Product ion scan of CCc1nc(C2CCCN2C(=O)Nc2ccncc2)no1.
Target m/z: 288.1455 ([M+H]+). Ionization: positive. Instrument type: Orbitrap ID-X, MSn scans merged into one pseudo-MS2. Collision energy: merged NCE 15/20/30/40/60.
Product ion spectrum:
ABUNDANT, > 30 %: m/z 70.065 121.040 168.113
LESS ABUNDANT, 5–30 %: m/z 288.146 93.045
LOW ABUNDANCE, ≤ 5 %: m/z 66.034 79.042 78.034
